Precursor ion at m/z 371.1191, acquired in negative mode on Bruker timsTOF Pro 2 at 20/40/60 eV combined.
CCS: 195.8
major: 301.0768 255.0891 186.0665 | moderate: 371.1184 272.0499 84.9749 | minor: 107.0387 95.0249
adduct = [M-H]-
formula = C18H20N4O3S
smiles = CCCC(=O)N1CSCC1C(=O)Nc1ccc(Oc2ncccn2)cc1
